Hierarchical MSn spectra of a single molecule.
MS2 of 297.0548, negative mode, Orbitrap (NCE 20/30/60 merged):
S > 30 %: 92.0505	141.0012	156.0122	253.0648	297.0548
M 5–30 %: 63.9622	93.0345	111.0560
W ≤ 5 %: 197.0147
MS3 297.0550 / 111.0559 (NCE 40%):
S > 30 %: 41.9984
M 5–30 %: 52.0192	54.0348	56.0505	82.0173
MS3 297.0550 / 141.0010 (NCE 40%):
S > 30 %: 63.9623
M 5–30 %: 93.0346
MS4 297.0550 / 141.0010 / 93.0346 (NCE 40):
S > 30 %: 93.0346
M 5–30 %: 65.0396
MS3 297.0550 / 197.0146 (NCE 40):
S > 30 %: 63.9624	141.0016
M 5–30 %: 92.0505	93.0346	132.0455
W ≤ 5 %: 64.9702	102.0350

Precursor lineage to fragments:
C12H13N2O5S-, minus C7H6O4S gives C5H7N2O-
C12H13N2O5S-, minus C6H8N2O3 gives C6H5O2S-, minus OS gives C6H5O-
C12H13N2O5S-, minus C4H6NO2 gives C8H7NO3S-
1. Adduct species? [M-H]-
2. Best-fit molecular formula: C12H14N2O5S
3. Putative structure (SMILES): O=C(CNS(=O)(=O)c1ccc(C(=O)O)cc1)NC1CC1
